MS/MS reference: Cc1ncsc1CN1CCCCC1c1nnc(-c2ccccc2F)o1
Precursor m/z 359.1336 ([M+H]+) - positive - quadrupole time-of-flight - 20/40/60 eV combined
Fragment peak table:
<84.082, 14>
<85.011, 4>
<96.081, 3>
<100.022, 3>
<112.022, 57>
<123.025, 3>
<139.087, 25>
<195.096, 100>
<231.093, 2>
<260.120, 8>
<359.134, 12>
